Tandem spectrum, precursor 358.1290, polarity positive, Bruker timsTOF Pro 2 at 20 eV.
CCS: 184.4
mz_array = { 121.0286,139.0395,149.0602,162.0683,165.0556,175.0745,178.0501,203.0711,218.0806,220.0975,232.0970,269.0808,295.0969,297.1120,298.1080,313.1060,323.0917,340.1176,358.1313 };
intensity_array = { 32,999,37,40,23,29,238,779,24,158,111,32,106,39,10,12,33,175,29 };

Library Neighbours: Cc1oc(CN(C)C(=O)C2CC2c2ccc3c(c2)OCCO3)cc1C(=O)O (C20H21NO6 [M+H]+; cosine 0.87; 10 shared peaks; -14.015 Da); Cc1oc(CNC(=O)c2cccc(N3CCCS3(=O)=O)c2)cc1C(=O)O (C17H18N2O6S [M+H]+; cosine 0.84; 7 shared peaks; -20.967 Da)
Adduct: [M+H]+
Candidate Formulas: C19H19NO6 (+1.4 ppm), C11H17FN9O2P (-2.7 ppm), C12H24FN3O4S2 (+7.0 ppm); 74 CHNOPSFCl formulas within 10 ppm
Formula: C19H19NO6
Fragments: 203.0711 C12H11O3+, 178.0501 C9H8NO3+, 139.0395 C7H7O3+
Smiles: Cc1oc(CNC(=O)C2CC2c2ccc3c(c2)OCCO3)cc1C(=O)O
